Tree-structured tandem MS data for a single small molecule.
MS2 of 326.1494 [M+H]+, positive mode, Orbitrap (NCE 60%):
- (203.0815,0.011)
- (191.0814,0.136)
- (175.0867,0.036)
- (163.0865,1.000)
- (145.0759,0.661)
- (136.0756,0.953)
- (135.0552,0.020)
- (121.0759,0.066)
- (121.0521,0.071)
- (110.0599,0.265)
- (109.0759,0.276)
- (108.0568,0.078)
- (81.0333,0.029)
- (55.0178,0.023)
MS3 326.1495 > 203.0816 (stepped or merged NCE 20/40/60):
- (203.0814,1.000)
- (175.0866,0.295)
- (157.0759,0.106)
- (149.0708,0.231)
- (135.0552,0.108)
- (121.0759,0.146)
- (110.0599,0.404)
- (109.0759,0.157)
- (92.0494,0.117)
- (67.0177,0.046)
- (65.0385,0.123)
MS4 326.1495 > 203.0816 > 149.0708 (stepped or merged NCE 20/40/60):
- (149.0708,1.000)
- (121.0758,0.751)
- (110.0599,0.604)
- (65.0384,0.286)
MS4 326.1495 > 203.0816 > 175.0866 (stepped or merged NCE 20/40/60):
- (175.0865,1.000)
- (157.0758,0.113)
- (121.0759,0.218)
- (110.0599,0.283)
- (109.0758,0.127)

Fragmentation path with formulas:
C18H20N3O3+ -(C7H9NO)-> C11H11N2O2+ -(C3H2O)-> C8H9N2O+
C18H20N3O3+ -(C7H9NO)-> C11H11N2O2+ -(CO)-> C10H11N2O+
Question: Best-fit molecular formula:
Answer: C18H19N3O3
Question: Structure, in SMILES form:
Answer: COc1ccc(N2CC(C(=O)Nc3cc(C)ccn3)CC2=O)cc1
